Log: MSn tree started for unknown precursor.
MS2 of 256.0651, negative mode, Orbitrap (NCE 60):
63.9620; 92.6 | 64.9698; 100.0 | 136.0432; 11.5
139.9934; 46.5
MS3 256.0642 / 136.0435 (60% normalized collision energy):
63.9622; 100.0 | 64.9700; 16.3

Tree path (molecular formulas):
C11H14NO4S-, minus C7H4O2 gives C4H10NO2S-
- What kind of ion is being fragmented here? [M-H]-
- Give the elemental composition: C11H15NO4S
- Which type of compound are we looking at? Benzenesulfonamides
- Proposed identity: Etebenecid
- Canonical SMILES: CCN(CC)S(=O)(=O)c1ccc(C(=O)O)cc1
